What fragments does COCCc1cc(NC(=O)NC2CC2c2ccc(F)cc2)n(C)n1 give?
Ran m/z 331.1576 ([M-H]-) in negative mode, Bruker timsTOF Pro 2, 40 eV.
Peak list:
139.068: 24; 139.073: 81; 154.097: 100; 248.112: 5; 257.116: 3
